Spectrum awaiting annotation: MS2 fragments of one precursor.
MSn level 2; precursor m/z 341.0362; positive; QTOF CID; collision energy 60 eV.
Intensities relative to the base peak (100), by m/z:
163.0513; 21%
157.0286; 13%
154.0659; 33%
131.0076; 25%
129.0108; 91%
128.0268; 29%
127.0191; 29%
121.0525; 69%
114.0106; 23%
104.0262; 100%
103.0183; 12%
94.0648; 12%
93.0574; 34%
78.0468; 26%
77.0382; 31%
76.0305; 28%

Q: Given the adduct [M+H]+, what is the neutral mass? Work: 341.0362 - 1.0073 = 340.0289 Da.
Mass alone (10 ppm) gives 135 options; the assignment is C14H13ClN2O4S, error +1.4 ppm, RDBE 9.
Subformula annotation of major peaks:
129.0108 C6H6ClO+, loss of C8H8N2O3S
128.0268 C6H7ClN+, loss of C8H7NO4S
93.0574 C6H7N+, loss of C8H7ClNO4S
77.0382 C6H5+, loss of C8H9ClN2O4S; phenyl
76.0305 C6H4+, loss of C8H10ClN2O4S
Substructures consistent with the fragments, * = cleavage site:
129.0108 *Oc1ccc(Cl)c(*)c1
128.0268 *Nc1cc(*)ccc1Cl
77.0382 *c1ccc(*)cc1
76.0305 *c1ccc(*)cc1
Best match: COc1ccc(Cl)c(NS(=O)(=O)c2ccc(C(N)=O)cc2)c1 [C14H13ClN2O4S]
